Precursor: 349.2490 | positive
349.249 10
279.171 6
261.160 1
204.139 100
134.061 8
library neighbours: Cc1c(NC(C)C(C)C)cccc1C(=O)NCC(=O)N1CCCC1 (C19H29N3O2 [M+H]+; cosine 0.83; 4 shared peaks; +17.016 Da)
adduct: [M+H]+
neutral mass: 348.2413
formula: C20H32N2O3
fragments: 279.171 C15H23N2O3+; 204.139 C13H18NO+; 134.061 C8H8NO+
name: N-[2-hydroxy-2-(oxan-4-yl)ethyl]-2-methyl-3-[(3-methylbutan-2-yl)amino]benzamide
smiles: C1CC(C(O)CNC(=O)c2cccc(NC(C)C(C)C)c2C)CCO1
instrument: Bruker timsTOF Pro 2
collision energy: 20 eV
ccs: 198.3
